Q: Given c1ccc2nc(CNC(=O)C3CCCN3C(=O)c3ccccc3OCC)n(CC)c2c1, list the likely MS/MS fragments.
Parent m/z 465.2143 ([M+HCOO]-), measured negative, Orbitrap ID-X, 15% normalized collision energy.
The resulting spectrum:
44.9979, 74.8% / 419.0541, 6.0% / 419.2093, 100.0%
